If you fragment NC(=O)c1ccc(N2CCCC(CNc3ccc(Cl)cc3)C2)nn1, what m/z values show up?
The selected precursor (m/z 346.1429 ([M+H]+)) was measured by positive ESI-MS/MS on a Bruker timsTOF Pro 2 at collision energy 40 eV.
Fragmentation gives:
[140.0268, 33] [148.0514, 8] [151.0619, 15] [154.0425, 12] [165.0775, 100] [206.0733, 14] [219.1246, 49] [329.1167, 11]
